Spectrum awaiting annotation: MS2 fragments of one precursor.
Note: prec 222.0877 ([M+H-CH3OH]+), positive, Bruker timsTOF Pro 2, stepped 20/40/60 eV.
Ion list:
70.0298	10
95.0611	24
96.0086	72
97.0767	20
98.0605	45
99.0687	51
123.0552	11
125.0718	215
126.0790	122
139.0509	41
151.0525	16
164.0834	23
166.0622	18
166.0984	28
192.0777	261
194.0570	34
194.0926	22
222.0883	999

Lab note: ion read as [M+H-CH3OH]+, so M = 222.0877 + 31.0189 = 253.1066 Da.
10 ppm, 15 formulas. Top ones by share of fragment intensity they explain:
C11H15N3O4 +1.5 ppm, 96%
C8H16FN3O5 -3.0 ppm, 51%
C6H16ClN7O2 +4.9 ppm, 31%
C9H20NO5P -5.0 ppm, 11%
Record: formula C11H15N3O4; mass accuracy +1.5 ppm; RDBE 6; chosen by fragment support.
The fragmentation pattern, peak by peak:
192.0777 C9H10N3O2+, loss of formaldehyde (CH2O)
139.0509 C6H7N2O2+, loss of C4H5NO
126.0790 C6H10N2O+, loss of C4H2NO2
125.0718 C6H9N2O+, loss of C4H3NO2
99.0687 C5H9NO+, loss of C5H3N2O2
98.0605 C5H8NO+, loss of C5H4N2O2
96.0086 C4H2NO2+, loss of C6H10N2O
Structural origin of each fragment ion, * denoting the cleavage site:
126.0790 *CCN1CCN(*)CC1=O
125.0718 *CCN1CCN(*)CC1=O
99.0687 *CCN(*)CCOC
96.0086 *C(=O)c1ccon1
Identified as COCCN1CCN(C(=O)c2ccon2)CC1=O (molecular formula C11H15N3O4).
